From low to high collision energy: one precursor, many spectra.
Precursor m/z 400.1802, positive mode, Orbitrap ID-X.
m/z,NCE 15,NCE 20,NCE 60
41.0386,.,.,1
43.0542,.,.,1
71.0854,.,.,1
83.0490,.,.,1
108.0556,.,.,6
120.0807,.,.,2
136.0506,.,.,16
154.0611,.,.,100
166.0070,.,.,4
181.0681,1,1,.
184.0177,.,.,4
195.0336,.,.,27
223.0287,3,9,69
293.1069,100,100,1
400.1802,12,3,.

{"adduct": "[M+H]+", "fragments": "293.1069 C13H17N4O2S+; 223.0287 C8H7N4O2S+; 195.0336 C7H7N4OS+", "formula": "C20H25N5O2S", "smiles": "CC(C)CCn1c(SCC(=O)N(C)c2ccccc2)nc2cn(C)nc2c1=O"}
